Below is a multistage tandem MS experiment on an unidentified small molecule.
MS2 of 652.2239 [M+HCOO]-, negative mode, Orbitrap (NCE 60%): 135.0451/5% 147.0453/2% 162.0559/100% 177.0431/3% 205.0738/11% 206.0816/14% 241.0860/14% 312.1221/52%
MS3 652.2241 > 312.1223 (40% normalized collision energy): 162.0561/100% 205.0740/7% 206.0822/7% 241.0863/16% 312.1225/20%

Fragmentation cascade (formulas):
C30H38NO15- -(C12H20O11)-> C18H18NO4-
- What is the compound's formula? C29H37NO13
- Class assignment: Benzylisoquinolines
- Which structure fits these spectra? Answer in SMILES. CC(=O)N1CCc2ccc(O)c(OC3OC(COC4OCC(O)(CO)C4O)C(O)C(O)C3O)c2C1Cc1ccc(O)cc1
